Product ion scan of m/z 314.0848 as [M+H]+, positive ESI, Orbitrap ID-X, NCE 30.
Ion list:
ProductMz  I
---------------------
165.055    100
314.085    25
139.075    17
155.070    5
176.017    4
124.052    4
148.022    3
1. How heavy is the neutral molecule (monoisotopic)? 313.0773
2. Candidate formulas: C8H17FN5O3PS (+0.5 ppm), C17H15NO3S (+0.8 ppm), C11H21Cl2N3OS (-2.3 ppm), C9H19N3O5S2 (+2.9 ppm), C11H16N5O2PS (+4.1 ppm); 27 CHNOPSFCl formulas within 5 ppm
3. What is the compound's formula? C17H15NO3S
4. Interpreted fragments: 176.017 C9H6NOS+, 165.055 C9H9O3+, 139.075 C8H11O2+, 124.052 C7H8O2+
5. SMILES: COc1cc(OC)cc(C(=O)Nc2ccc3sccc3c2)c1
